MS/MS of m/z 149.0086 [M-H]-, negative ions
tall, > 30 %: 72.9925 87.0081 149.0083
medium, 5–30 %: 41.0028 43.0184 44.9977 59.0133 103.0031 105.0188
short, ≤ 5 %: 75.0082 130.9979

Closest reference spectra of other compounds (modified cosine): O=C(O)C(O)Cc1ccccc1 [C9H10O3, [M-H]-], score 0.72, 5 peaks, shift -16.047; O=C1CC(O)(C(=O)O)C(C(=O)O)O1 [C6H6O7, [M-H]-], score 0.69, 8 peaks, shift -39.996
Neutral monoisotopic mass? 150.0164
Which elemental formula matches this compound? C4H6O6
Molecular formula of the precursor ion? C4H5O6-
Assign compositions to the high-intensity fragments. 103.0031 C3H3O4-; 87.0081 C3H3O3-; 72.9925 C2HO3-; 59.0133 C2H3O2-; 43.0184 C2H3O-
Substructure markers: 59.0133 = acetate or sugar cross-ring ion
Index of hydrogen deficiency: 2
Biosynthetic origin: Fatty acids / Fatty Acids and Conjugates
Structure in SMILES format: O=C(O)C(O)C(O)C(=O)O
Title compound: Tartaric acid
Documented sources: Punica granatum, Vitis vinifera and others
Instrument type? Orbitrap ID-X, MSn scans merged into one pseudo-MS2
Energy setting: merged NCE 20/30/40/60
